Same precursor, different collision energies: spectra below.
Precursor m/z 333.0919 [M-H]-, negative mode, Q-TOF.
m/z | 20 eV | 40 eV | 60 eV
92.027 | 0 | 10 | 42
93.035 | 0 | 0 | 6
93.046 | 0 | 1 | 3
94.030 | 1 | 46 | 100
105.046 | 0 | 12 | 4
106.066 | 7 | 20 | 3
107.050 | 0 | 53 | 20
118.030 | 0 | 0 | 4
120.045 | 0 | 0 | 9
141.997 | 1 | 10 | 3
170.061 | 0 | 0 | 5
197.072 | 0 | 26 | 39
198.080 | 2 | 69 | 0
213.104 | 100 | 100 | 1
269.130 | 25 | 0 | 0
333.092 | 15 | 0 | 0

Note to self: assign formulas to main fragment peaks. 141.997 C5H4NO2S-; 107.050 C7H7O-; 106.066 C7H8N-; 92.027 C6H4O-
Formula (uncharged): C16H18N2O4S
Inferred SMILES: COc1cccc(CNC(=O)C(C)S(=O)(=O)c2ccccn2)c1
